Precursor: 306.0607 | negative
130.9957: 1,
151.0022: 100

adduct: [M-H]-
formula: C15H14FNO3S
fragments: 151.0022 C8H4FS-
smiles: O=C(O)C1CCCN(C(=O)c2cc3cc(F)ccc3s2)C1
instrument: Bruker timsTOF Pro 2
collision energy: 40 eV
ccs: 181.6
